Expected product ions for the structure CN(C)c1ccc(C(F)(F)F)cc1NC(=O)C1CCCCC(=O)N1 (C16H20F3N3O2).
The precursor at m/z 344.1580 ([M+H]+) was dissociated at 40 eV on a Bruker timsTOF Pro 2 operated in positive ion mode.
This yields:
67.0546 18 C5H7+
69.0702 30 C5H9+
70.0652 3 C4H8N+
84.0809 47 C5H10N+
94.0656 10 C6H8N+
95.0493 15 C6H7O+
96.0808 6 C6H10N+
98.0968 11 C6H12N+
112.0759 100 C6H10NO+
158.0524 3
190.0713 50 C8H9F3N2+
201.0630 10 C9H8F3N2+
203.0785 3 C9H10F3N2+
205.0949 93 C9H12F3N2+
215.0784 3 C10H10F3N2+
216.0515 4 C9H7F3N2O+
231.0759 4 C10H10F3N2O+
251.1008 3
279.0944 22 C14H13F2N2O2+
324.1507 5 C16H20F2N3O2+
